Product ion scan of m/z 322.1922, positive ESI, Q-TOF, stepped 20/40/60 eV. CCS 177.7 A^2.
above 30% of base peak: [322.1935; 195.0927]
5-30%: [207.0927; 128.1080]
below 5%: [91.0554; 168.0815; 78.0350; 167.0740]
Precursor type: [M+H]+. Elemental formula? C20H23N3O. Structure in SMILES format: CN(Cc1c(-c2ccccc2)nc2ccccn12)CC1(CO)CC1.
